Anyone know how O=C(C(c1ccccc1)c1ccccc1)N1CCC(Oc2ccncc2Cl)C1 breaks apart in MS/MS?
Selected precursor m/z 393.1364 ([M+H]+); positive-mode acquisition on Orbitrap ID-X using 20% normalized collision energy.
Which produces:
INTENSE, above 30% of base peak: 70.065	264.138
MODERATE, 5-30%: 393.136	130.005
FAINT, below 5%: 167.085
